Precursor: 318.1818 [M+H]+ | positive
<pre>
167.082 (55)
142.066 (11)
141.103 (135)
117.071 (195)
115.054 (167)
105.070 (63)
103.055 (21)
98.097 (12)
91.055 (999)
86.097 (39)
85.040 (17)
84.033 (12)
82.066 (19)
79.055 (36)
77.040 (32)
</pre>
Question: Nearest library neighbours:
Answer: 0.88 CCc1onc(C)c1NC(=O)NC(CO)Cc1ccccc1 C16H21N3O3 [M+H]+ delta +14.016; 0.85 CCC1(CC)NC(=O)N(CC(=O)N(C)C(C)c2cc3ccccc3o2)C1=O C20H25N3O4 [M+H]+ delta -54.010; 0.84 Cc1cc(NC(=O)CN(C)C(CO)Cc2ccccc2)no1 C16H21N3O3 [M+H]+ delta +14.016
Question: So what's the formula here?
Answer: C17H23N3O3
Question: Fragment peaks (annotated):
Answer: 141.103 C7H13N2O+; 117.071 C9H9+; 115.054 C9H7+; 105.070 C8H9+; 91.055 C7H7+
Question: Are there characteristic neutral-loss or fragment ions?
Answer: 91.055 = benzyl/tropylium, 77.040 = phenyl
Question: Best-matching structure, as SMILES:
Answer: CC(C)(C)c1cc(NC(=O)NC(CO)Cc2ccccc2)no1
Question: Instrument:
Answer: Bruker timsTOF Pro 2
Question: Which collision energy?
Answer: 60 eV
Question: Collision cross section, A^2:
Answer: 179.3
